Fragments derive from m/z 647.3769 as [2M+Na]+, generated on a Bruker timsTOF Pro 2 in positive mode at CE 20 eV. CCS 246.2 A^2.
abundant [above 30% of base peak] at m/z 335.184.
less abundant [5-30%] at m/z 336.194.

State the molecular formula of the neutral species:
C18H24N4O
Main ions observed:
335.184 C18H24N4NaO+
